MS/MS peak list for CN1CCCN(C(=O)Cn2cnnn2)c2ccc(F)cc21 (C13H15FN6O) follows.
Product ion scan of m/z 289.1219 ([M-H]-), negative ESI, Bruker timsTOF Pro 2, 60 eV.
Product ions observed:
110.0428 -> 8 C6H5FN-
114.0246 -> 6
120.0251 -> 13 C7H3FN-
135.0370 -> 100 C7H4FN2-
148.0455 -> 9 C8H5FN2-
149.0517 -> 11 C8H6FN2-
161.0507 -> 5
163.0277 -> 4
CCS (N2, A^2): 167.1
